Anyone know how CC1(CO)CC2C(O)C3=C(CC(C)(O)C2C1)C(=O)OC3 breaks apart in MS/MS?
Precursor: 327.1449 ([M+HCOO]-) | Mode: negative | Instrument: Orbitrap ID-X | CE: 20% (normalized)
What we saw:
mz = 44.998 237.149 263.127 281.138 327.143
relative abundance = 999 64 23 487 72
assignment = [CHO2-] [C14H21O3-] [C15H19O4-] [C15H21O5-] -
